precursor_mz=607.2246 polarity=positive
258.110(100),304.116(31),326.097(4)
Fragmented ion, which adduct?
[2M+H]+
Monoisotopic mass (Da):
303.1082
Which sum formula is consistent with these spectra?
C14H16F3NO3
Label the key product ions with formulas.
304.116 C14H17F3NO3+; 258.110 C13H15F3NO+
Structure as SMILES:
CC(C)(CC(F)(F)F)C(=O)Nc1cccc(CC(=O)O)c1
Which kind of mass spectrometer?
Bruker timsTOF Pro 2
Energy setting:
40 eV
Collision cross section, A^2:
221.9
